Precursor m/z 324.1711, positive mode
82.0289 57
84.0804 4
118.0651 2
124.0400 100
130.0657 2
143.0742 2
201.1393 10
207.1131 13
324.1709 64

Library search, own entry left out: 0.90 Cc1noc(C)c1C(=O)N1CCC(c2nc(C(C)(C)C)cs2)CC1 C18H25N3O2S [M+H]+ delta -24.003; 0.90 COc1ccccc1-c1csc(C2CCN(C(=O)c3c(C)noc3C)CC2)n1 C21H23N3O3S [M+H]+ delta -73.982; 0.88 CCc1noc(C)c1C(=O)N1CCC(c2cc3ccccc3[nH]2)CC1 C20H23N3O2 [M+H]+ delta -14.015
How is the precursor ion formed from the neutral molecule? [M+H]+
Mass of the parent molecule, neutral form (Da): 323.1634
Which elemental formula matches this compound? C19H21N3O2
Interpreted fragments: 207.1131 C11H15N2O2+; 201.1393 C13H17N2+; 124.0400 C6H6NO2+; 84.0804 C5H10N+; 82.0289 C4H4NO+
Are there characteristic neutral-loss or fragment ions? 130.0657 = indolylmethyl (quinolinium), 84.0804 = tetrahydropyridinium (piperidine type)
Which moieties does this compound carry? amide; benzene ring; indole; piperidine
Connectivity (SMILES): Cc1noc(C)c1C(=O)N1CCC(c2c[nH]c3ccccc23)CC1
MS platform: Bruker timsTOF Pro 2
Collision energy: 20/40/60 eV combined
Collision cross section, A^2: 182.6
